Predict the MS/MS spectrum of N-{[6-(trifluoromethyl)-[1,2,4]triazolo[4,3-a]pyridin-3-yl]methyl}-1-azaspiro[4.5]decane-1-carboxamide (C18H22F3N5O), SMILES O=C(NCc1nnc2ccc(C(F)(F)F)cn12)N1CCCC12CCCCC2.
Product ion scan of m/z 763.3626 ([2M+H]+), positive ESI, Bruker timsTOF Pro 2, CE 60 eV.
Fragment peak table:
Peak  m/z  INTENSITY  Annotation
1  382.185  100  C18H23F3N5O+
2  243.049  56  C9H6F3N4O+
3  140.143  34  C9H18N+
4  217.076  5
Ion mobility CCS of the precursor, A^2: 274.2
